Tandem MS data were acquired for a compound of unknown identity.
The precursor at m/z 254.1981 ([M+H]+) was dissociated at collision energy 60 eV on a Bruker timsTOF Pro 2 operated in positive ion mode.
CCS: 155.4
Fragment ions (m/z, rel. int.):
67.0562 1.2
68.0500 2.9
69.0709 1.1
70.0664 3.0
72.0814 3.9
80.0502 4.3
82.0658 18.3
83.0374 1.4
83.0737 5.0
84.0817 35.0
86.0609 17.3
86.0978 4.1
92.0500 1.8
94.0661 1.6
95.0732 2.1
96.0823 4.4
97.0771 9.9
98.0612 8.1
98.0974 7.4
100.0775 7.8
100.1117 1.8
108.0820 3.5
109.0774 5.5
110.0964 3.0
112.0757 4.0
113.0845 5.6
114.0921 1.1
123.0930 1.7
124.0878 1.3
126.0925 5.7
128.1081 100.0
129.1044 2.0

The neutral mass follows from [M+H]+ as 254.1981 - 1.0073 = 253.1908 Da.
We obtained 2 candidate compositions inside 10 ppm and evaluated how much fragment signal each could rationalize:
C12H23N5O +2.2 ppm, 99%
C9H24FN5O2 -2.3 ppm, 4%
C12H23N5O explains m/z 129.1044 as C6H13N2O+, a fragment for which C9H24FN5O2 has no subformula.
C12H23N5O is favoured by the fragmentation data (+2.2 ppm; RDBE 4).
Breaking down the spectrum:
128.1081 C7H14NO+, loss of C5H10N4
100.0775 C5H10NO+, loss of C7H14N4; methylene-morpholinium
98.0612 C5H8NO+, loss of C7H16N4
97.0771 C5H9N2+, loss of C7H15N3O
86.0609 C4H8NO+, loss of C8H16N4
84.0817 C5H10N+, loss of C7H14N4O
82.0658 C5H8N+, loss of C7H16N4O
Verdict: methyl[(1-methyl-1H-1,2,3-triazol-4-yl)methyl][1-(morpholin-4-yl)propan-2-yl]amine, formula C12H23N5O, SMILES CC(CN1CCOCC1)N(C)Cc1cn(C)nn1.
